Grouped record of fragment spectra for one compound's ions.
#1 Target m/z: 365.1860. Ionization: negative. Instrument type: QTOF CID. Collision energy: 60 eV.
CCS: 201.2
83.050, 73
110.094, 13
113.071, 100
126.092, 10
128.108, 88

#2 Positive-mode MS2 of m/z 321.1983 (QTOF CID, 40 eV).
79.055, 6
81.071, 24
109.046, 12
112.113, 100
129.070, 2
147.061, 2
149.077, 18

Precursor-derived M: 320.1878 from 365.1860 as [M+HCOO]-, 320.1910 from 321.1983 as [M+H]+.
Question: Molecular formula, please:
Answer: C18H25FN2O2
Question: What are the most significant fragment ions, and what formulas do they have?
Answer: from the [M+H]+ precursor, 149.077 C10H10F+; 112.113 C7H14N+; 109.046 C7H6F+; 81.071 C6H9+
Question: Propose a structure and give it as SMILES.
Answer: CN(CC1(O)CCCC1)C(=O)NC1CC(c2ccc(F)cc2)C1
Question: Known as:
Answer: 1-[(1-hydroxycyclopentyl)methyl]-1-methyl-3-[(1r,3r)-3-(4-fluorophenyl)cyclobutyl]urea
